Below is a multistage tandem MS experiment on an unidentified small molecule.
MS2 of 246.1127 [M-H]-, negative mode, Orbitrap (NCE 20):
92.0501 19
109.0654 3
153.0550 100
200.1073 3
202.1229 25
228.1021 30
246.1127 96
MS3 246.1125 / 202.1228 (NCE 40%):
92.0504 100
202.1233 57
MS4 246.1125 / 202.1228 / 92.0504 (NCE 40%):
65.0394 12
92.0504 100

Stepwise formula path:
C14H16NO3-, minus CO2 gives C13H16NO-, minus C7H10O gives C6H6N-
{"formula": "C14H17NO3", "smiles": "O=C(O)C1CCCCC1C(=O)Nc1ccccc1"}
